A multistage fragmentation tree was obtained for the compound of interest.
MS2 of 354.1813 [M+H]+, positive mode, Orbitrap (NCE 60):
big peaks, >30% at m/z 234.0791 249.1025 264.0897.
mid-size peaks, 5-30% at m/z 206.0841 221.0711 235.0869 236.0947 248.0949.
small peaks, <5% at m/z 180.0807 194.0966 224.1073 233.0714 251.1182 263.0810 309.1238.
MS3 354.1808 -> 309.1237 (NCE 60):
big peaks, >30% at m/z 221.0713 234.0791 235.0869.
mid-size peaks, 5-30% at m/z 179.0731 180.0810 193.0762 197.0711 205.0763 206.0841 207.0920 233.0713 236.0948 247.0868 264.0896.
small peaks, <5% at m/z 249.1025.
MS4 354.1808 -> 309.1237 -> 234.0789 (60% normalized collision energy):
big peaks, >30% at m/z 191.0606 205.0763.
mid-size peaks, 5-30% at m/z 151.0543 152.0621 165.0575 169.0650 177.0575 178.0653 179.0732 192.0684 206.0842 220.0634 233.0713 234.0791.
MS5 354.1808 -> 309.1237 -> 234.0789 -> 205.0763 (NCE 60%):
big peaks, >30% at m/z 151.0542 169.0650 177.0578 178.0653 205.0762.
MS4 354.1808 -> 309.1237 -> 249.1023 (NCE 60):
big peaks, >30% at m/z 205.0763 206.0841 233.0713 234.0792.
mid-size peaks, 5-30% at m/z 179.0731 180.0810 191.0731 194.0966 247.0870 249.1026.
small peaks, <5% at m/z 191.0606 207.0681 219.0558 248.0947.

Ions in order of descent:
C20H24N3O3+ -(C2H7N)-> C18H17N2O3+ -(C3H7O2)-> C15H10N2O+ -(CHO)-> C14H9N2+
C20H24N3O3+ -(C2H7N)-> C18H17N2O3+ -(C2H4O2)-> C16H13N2O+
1. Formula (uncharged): C20H23N3O3
2. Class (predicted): Pyridines and derivatives / Phenylpyridines
3. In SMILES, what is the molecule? COc1cc(-c2cn(C)c(=O)c3cnccc23)cc(OC)c1CN(C)C
